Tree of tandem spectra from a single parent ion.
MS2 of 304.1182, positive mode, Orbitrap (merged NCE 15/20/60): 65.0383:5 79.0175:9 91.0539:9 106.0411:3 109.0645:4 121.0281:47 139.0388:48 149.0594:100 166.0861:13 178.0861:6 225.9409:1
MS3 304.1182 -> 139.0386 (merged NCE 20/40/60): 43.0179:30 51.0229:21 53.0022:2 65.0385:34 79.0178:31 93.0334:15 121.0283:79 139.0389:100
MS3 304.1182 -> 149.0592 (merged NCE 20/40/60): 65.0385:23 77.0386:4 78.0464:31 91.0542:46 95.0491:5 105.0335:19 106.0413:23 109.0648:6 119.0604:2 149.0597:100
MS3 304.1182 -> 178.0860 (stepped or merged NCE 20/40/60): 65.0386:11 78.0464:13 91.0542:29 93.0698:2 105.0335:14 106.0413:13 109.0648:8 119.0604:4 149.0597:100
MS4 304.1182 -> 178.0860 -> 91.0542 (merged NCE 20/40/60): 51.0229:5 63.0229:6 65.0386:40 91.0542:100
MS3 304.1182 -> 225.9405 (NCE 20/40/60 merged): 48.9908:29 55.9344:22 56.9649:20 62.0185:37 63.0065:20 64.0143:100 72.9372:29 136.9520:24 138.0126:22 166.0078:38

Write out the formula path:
C16H18NO5+ -(C9H11NO2)-> C7H7O3+
C16H18NO5+ -(C7H9NO3)-> C9H9O2+
C16H18NO5+ -(C6H6O3)-> C10H12NO2+ -(C3H5NO2)-> C7H7+
Which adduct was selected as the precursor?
[M+H]+
Q: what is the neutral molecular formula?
C16H17NO5
Any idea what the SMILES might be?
COc1ccc(C)cc1C(=O)NCc1cc(C(=O)O)c(C)o1
